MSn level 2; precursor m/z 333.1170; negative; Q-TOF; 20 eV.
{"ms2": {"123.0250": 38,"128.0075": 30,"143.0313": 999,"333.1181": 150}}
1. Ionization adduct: [M-H]-
2. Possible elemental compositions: C16H16F2N4O2 (+0.4 ppm), C9H23ClN4O7 (-3.7 ppm), C13H26ClF2O3P (-10.0 ppm); 68 CHNOPSFCl formulas within 10 ppm
3. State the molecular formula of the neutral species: C16H16F2N4O2
4. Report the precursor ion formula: C16H15F2N4O2-
5. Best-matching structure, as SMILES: COc1cc(F)c(C(=O)Nc2cncnc2N2CCCC2)c(F)c1
